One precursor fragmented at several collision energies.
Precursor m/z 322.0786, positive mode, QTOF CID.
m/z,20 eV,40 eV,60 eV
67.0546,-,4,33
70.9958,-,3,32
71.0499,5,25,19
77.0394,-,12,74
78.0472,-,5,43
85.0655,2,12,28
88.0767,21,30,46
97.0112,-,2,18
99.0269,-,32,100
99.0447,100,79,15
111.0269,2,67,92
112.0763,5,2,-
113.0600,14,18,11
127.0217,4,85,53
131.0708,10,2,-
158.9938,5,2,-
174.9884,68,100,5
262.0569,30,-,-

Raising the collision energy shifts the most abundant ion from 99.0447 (C5H7O2+) to 99.0269 (C5H7S+).
- Which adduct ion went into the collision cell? [M+H]+
- Major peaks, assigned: 262.0569 C10H16NO3S2+; 174.9884 C6H7O2S2+; 113.0600 C6H9O2+; 111.0269 C6H7S+; 99.0447 C5H7O2+; 99.0269 C5H7S+; 97.0112 C5H5S+; 88.0767 C4H10NO+
- Formula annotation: C12H19NO5S2
- Structure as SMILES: COCC(C)(CC(=O)O)NS(=O)(=O)c1sc(C)cc1C
